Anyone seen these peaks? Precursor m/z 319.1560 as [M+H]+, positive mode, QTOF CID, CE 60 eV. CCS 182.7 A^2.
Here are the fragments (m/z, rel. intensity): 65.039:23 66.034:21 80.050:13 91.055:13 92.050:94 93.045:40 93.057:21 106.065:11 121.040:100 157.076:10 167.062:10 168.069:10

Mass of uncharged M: 318.1481. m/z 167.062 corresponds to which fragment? C11H7N2+. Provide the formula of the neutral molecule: C19H18N4O. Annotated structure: Cc1ccc(NC(=O)c2ccc(NCc3ccccn3)nc2)cc1. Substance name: N-(4-methylphenyl)-6-{[(pyridin-2-yl)methyl]amino}pyridine-3-carboxamide.
